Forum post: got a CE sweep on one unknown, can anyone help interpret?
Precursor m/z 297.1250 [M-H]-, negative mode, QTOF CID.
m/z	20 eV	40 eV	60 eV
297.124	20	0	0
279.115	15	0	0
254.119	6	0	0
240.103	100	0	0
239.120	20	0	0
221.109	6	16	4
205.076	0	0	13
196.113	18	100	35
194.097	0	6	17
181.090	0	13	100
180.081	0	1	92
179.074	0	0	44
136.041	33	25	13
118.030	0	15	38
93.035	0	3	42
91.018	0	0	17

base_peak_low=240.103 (C15H14NO2-); base_peak_high=181.090 (C13H11N-)
1. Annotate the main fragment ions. 279.115 C17H15N2O2-; 240.103 C15H14NO2-; 239.120 C15H15N2O-; 196.113 C14H14N-; 194.097 C14H12N-; 181.090 C13H11N-; 180.081 C13H10N-; 179.074 C13H9N-
2. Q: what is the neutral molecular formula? C17H18N2O3
3. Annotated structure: c1ccc(OCC(=O)Nc2cccc(CC)c2)c(C(N)=O)c1
